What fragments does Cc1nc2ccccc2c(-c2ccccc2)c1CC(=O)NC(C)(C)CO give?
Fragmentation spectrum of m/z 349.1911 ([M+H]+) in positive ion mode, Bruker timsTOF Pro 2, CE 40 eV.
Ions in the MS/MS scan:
(115.0550 2)
(217.0896 8) "C16H11N+"
(230.0976 5) "C17H12N+"
(231.1046 5) "C17H13N+"
(232.1126 100) "C17H14N+"
(234.1280 3) "C17H16N+"
(259.1238 4) "C18H15N2+"
(260.1081 42) "C18H14NO+"
(277.1344 61) "C18H17N2O+"
(278.1327 13)
(331.1810 2) "C22H23N2O+"
(349.1921 42) "C22H25N2O2+"
